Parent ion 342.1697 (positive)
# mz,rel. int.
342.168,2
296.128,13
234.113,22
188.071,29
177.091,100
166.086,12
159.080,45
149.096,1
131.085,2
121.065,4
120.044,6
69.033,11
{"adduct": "[M+H]+", "formula": "C20H23NO4", "fragments": "296.128 C18H18NO3+; 234.113 C13H16NO3+; 188.071 C11H10NO2+; 177.091 C11H13O2+; 166.086 C9H12NO2+; 159.080 C11H11O+; 120.044 C7H6NO+; 69.033 C4H5O+", "neutral_losses": "C2H6O (ethanol) to 296.128", "rdbe": "10", "smiles": "CCOC(=O)c1ccccc1NC(=O)CCCOc1ccccc1C", "instrument": "Orbitrap ID-X", "collision_energy": "NCE 20"}
